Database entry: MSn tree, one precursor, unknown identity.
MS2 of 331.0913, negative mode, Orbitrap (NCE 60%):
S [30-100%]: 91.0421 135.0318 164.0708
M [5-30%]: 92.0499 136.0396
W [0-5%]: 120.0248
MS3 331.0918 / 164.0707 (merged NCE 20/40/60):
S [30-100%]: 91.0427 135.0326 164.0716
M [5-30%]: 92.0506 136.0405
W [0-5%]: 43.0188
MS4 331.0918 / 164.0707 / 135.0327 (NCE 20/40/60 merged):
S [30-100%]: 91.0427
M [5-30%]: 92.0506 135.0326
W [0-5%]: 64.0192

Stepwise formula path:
C17H16FN2O2S-, minus C8H6FNS gives C9H10NO2-, minus C2H5 gives C7H5NO2-
ADDUCT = [M-H]-
FORMULA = C17H17FN2O2S
SMILES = CCOC(=O)c1ccc(NC(=S)NCc2ccc(F)cc2)cc1
